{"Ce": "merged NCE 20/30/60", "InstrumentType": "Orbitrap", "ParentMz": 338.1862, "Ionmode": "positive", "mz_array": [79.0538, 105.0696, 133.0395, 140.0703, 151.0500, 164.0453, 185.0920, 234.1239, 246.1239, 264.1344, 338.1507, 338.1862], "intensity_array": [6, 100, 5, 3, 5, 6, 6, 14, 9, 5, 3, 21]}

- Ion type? [M+H]+
- Report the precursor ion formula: C20H24N3O2+
- Can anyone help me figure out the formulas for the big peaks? 246.1239 C13H16N3O2+, 234.1239 C12H16N3O2+, 105.0696 C8H9+
- To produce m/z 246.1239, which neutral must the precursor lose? C7H8
- Neutral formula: C20H23N3O2
- What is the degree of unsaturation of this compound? 11
- Connectivity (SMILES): c1(=O)c2cccnc2n(Cc2ccc(C)cc2)c(=O)n1CCC(C)C
- Title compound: 3-(3-methylbutyl)-1-[(4-methylphenyl)methyl]-1H,2H,3H,4H-pyrido[2,3-d]pyrimidine-2,4-dione
